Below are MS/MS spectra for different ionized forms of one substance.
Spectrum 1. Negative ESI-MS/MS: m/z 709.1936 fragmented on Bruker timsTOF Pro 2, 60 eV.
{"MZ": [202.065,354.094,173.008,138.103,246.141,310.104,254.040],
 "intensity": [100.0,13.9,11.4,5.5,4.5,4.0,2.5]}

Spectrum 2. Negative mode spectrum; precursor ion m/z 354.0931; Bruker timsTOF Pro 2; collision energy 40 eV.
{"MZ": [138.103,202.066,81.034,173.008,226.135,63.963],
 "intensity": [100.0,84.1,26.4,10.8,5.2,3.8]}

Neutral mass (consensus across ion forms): 355.1004 from 709.1936 as [2M-H]-, 355.1004 from 354.0931 as [M-H]-
formula	C15H18FN3O4S
fragments	from the [2M-H]- precursor, 202.065 C7H12N3O2S-; 173.008 C7H6FO2S-; 138.103 C7H12N3-
smiles	Cc1c(F)cc(C(=O)O)cc1S(=O)(=O)Nc1cnn(C(C)(C)C)c1
